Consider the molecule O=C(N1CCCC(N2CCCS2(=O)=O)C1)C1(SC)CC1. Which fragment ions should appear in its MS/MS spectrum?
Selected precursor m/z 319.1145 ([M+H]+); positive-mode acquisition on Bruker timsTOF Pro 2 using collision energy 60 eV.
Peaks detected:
> 30 %: 87.027 [C4H7S+]; 72.004 [C3H4S+]. 5–30 %: 70.996 [C3H3S+]; 85.012 [C4H5S+]; 122.098 [C8H12N+]; 84.081 [C5H10N+]. ≤ 5 %: 82.066 [C5H8N+].
Ion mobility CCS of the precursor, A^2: 164.8
